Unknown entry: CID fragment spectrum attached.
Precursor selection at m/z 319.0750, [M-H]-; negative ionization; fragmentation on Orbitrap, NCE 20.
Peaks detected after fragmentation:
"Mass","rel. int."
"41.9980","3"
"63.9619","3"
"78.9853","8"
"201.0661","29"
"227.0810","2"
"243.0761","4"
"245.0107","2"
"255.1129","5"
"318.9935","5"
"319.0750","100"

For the [M-H]- case the neutral comes to 319.0750 + 1.0073 = 320.0823 Da.
How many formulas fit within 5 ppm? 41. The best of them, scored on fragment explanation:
C10H17ClN6O2S +0.2 ppm, 97%
C9H17N6O3PS +0.7 ppm, 97%
C15H16N2O4S -2.5 ppm, 97%
C7H18ClFN6O3S -3.4 ppm, 97%
Tie-break: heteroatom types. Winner C15H16N2O4S (-2.5 ppm, RDBE 9); runner-up C10H17ClN6O2S needs more element kinds.
Annotated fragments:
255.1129 C15H15N2O2-, loss of sulfur dioxide (O2S)
201.0661 C11H9N2O2-, loss of C4H6O2S
78.9853 CH3O2S-, loss of C14H12N2O2
63.9619 O2S-, loss of C15H15N2O2
41.9980 CNO-, loss of C14H15NO3S; cyanate
The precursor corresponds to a C15H16N2O4S species with structure COc1ccc2nccc(C(=O)NC3CCS(=O)(=O)C3)c2c1.
